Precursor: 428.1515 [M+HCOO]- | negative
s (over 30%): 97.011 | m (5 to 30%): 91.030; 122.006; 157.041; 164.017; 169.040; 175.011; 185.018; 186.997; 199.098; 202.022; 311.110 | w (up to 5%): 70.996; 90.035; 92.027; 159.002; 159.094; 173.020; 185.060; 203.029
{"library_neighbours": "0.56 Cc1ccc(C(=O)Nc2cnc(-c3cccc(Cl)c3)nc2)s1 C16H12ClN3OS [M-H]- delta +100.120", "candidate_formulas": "C18H27ClN3O2P (+0.9 ppm), C18H21N7OS (+1.2 ppm), C10H22F5N7OS (+1.6 ppm), C15H22FN7O2S (-1.8 ppm), C16H23FN5O3P (+2.7 ppm); 91 CHNOPSFCl formulas within 10 ppm", "formula": "C18H21N7OS", "fragments": "164.017 C8H6NOS-; 122.006 C6H4NS-; 97.011 C5H5S-", "smiles": "Cc1cscc1C(=O)NCC12CCCC1CN(c1ccc3nnnn3n1)C2", "instrument": "Bruker timsTOF Pro 2", "collision_energy": "60 eV", "ccs": "199.5"}
